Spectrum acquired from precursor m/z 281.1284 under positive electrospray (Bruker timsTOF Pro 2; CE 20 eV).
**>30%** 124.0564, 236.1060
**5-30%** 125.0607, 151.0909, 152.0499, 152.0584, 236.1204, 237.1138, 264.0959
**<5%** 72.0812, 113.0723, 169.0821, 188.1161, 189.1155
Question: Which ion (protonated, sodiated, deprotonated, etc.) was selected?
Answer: [M+H]+
Question: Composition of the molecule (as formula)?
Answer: C14H17FN2O3
Question: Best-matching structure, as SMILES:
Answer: CC1OCCC1C(=O)NC(C(N)=O)c1ccc(F)cc1
